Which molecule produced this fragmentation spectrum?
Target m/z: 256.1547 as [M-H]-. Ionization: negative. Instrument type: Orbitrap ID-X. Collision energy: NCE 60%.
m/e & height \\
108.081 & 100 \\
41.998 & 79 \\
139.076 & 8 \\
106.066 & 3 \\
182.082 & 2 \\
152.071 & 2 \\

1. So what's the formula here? C13H23NO4
2. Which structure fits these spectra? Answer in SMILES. CC(C)(C)OC(=O)NC(CC1CCCC1)C(=O)O
